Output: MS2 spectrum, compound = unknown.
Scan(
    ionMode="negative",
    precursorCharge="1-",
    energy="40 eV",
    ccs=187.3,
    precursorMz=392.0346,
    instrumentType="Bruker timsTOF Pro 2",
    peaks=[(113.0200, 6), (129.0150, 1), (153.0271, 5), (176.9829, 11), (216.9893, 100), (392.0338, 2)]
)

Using [M-H]-, the arithmetic 392.0346 + 1.0073 gives 393.0419 Da for M.
formula_candidates=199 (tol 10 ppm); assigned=C17H13F2N3O2S2; error=+0.4 ppm; rdbe=12
The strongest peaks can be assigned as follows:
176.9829 C6H3F2O2S-, loss of C11H9N3S
113.0200 C6H3F2-, loss of C11H9N3O2S2
Identified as O=S(=O)(Nc1nnc(C2(c3ccccc3)CC2)s1)c1cc(F)cc(F)c1 (molecular formula C17H13F2N3O2S2).
